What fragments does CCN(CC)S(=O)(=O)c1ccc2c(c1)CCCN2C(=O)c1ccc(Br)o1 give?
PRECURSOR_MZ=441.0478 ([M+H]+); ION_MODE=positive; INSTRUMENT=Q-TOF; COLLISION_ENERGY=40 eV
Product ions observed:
{"peak_mz": [72.0802, 168.0795, 169.0894, 170.0973, 172.9239, 197.0839, 198.0915, 225.0781, 303.9972, 304.9955, 319.9913, 319.9986], "rel": [72, 27, 79, 44, 889, 84, 48, 88, 999, 34, 84, 26], "assignment": ["C4H10N+", "", "", "", "C5H2BrO2+", "", "C13H12NO+", "C14H11NO2+", "C14H11BrNO2+", "", "", ""]}
Collision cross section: 193.5
